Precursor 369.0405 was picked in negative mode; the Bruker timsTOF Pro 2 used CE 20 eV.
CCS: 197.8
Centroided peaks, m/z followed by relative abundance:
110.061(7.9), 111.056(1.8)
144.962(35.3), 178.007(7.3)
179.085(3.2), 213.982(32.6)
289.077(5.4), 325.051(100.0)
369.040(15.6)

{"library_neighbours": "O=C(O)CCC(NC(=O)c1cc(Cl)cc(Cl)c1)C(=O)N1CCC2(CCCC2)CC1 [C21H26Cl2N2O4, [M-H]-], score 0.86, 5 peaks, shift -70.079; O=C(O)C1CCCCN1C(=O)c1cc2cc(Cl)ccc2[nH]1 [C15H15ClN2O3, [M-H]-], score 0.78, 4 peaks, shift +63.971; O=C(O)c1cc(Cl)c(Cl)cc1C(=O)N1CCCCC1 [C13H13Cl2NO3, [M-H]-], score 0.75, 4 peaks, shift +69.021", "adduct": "[M-H]-", "neutral_mass": "370.0487", "candidate_formulas": "C10H16ClF4N2O4P (+1.5 ppm), C16H16Cl2N2O4 (-2.5 ppm), C10H19ClF3N2O3PS (-4.6 ppm), C14H15ClN4O4S (-6.7 ppm), C18H6N6O4 (+7.4 ppm); 182 CHNOPSFCl formulas within 10 ppm", "formula": "C16H16Cl2N2O4", "rdbe": "9", "smiles": "C(=O)(c1cc(Cl)cc(Cl)c1)N1CCN(C(=O)C2(C(=O)O)CC2)CC1"}
